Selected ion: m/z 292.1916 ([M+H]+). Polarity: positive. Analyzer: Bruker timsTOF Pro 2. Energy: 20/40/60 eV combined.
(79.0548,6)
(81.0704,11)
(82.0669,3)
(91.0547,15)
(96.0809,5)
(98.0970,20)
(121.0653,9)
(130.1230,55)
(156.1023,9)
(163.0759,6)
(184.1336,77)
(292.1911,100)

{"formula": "C17H25NO3", "rdbe": "6", "groups": "amide; methoxy; benzene ring; pyrrolidine", "smiles": "COCC1(C)CCN(C(=O)CCOc2cccc(C)c2)C1"}
